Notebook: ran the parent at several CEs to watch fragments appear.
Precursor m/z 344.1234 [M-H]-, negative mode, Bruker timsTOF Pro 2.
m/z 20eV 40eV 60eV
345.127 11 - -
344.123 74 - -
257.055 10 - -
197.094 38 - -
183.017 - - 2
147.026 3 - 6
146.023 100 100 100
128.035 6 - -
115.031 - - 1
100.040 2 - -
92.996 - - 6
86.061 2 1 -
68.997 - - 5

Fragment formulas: 197.094 C9H13N2O3-; 146.023 C6H3F3N-
Composition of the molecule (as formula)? C15H18F3N3O3
Can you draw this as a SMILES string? C(C)C(NC(=O)c1cccnc1C(F)(F)F)C(=O)N1CCOCC1
Record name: N-[1-(morpholin-4-yl)-1-oxobutan-2-yl]-2-(trifluoromethyl)pyridine-3-carboxamide
